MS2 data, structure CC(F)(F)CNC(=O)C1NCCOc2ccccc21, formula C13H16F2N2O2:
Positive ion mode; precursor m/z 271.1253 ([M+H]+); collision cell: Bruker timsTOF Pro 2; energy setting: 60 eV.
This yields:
<pre>
• 77.0400:546
• 91.0554:644
• 93.0709:142
• 102.0345:38
• 103.0553:530
• 107.0501:130
• 117.0581:47
• 118.0659:114
• 119.0501:53
• 120.0453:259
• 120.0815:94
• 121.0656:259
• 130.0657:63
• 131.0505:549
• 133.0534:165
• 146.0607:108
• 148.0765:999
</pre>
Ion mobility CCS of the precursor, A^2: 158.9
